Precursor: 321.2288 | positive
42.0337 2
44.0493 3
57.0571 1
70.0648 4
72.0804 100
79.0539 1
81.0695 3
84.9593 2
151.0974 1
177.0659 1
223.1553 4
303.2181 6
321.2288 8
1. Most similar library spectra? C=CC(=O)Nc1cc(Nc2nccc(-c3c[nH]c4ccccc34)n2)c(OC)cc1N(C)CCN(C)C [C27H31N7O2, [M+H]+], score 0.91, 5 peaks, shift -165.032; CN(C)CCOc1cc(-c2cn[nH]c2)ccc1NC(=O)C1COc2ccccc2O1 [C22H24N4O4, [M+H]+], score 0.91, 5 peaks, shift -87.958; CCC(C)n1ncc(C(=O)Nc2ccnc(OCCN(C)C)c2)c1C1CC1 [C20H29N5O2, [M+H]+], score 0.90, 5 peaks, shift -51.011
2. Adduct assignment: [M+H]+
3. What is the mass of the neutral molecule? 320.2212
4. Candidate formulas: C17H28N4O2 (+0.9 ppm), C12H29ClN8 (+3.6 ppm), C16H33ClN2O2 (-4.8 ppm); 7 CHNOPSFCl formulas within 5 ppm
5. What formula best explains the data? C17H28N4O2
6. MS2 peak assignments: 303.2181 C17H27N4O+, 223.1553 C11H19N4O+, 72.0804 C4H10N+
7. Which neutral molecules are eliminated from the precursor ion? H2O (water) to 303.2181
8. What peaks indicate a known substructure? 70.0648 = pyrrolinium (proline/pyrrolidine immonium)
9. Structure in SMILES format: CN(C)CCOc1cc(CNC(=O)N2CCCC2(C)C)ccn1
10. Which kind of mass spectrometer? Orbitrap ID-X
11. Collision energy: NCE 15/20/30/60 merged
